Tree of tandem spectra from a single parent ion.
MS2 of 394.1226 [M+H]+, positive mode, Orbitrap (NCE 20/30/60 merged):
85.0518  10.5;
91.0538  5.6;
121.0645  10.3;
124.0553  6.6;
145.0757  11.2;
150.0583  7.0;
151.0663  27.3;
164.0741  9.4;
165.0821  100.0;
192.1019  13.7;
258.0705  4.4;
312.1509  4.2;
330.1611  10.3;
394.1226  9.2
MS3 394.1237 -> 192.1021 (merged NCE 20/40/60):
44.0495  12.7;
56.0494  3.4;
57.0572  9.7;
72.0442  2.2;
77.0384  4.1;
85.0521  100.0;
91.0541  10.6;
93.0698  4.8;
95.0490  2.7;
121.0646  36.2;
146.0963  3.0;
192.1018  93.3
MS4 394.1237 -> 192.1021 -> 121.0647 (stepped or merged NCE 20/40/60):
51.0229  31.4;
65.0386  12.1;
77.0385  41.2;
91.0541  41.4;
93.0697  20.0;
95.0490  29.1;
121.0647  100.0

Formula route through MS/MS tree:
C18H21FN3O4S+ -(C7H7FN2O2S)-> C11H14NO2+ -(C3H5NO)-> C8H9O+
Q: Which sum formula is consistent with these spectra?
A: C18H20FN3O4S
Q: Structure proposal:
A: Fc1ccc2c(c1)N(CCNC(=O)COc1cccc(C)c1)S(=O)(=O)N2C
